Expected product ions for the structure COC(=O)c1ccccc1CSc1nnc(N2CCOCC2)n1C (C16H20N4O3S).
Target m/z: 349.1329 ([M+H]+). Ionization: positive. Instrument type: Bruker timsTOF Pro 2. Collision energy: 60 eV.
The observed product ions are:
| 91.054 | 1.00 |
| 119.050 | 0.53 |
| 149.061 | 0.41 |
